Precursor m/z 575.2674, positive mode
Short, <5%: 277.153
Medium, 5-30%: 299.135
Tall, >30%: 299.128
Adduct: [2M+Na]+
Formula: C14H17FN4O
Precursor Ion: C28H34F2N8NaO2+
Rdbe: 8
Instrument: Bruker timsTOF Pro 2
Collision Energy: 40 eV
Ccs: 245.5
